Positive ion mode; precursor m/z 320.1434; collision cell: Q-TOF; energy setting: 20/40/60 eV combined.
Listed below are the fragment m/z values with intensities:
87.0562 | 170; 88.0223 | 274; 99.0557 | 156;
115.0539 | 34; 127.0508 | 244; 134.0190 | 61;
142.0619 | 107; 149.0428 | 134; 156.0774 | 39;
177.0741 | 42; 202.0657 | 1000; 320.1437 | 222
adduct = [M+H]+
formula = C16H21N3O2S
smiles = CC1SCCN(CC(=O)N2CCNC2=O)C1c1ccccc1
